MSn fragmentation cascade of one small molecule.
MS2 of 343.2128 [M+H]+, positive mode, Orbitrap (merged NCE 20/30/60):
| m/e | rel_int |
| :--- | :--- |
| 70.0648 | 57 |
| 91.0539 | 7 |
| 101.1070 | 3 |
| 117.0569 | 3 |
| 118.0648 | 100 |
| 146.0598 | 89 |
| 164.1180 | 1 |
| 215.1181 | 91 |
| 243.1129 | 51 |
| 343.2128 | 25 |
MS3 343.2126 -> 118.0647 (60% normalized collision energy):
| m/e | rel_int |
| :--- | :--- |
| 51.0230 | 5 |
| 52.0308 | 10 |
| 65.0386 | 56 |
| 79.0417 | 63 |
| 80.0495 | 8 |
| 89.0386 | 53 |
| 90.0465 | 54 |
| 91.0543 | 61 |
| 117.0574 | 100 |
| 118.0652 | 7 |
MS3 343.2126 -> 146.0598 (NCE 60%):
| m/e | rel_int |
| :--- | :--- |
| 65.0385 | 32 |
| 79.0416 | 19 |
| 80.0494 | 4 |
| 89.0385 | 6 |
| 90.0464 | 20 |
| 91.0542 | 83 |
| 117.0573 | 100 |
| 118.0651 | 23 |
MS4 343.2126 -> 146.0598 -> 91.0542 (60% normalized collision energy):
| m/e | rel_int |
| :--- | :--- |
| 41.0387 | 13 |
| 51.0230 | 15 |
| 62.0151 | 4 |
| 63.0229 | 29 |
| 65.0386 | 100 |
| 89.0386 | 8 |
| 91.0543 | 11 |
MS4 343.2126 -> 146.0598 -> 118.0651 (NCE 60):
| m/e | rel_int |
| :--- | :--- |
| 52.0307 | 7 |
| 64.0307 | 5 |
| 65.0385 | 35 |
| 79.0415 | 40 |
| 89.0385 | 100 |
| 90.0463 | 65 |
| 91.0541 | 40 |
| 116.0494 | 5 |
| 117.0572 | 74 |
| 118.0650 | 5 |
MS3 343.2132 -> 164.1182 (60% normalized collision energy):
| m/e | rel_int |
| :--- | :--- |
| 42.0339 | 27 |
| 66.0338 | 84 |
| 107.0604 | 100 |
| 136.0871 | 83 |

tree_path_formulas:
C19H27N4O2+ -(C11H19N3O2)-> C8H8N+
C19H27N4O2+ -(C10H19N3O)-> C9H8NO+ -(C2HNO)-> C7H7+
C19H27N4O2+ -(C10H19N3O)-> C9H8NO+ -(CO)-> C8H8N+
C19H27N4O2+ -(C10H13NO2)-> C9H14N3+
- Molecular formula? C19H26N4O2
- Elucidated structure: CN1CCN(C(=O)C2CCCN2C(=O)C2CC2c2ccncc2)CC1
